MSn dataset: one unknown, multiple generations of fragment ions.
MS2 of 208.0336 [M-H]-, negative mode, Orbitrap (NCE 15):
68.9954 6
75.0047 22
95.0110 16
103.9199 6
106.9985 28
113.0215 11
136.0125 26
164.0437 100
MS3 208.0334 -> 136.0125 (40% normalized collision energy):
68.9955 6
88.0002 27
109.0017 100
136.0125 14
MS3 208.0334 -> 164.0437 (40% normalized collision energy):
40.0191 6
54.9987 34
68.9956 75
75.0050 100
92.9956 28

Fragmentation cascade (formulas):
C6H5F3N3O2- -(C3H4O2)-> C3HF3N3-
C6H5F3N3O2- -(CO2)-> C5H5F3N3-
FORMULA	C6H6F3N3O2
SMILES	CCn1nnc(C(=O)O)c1C(F)(F)F
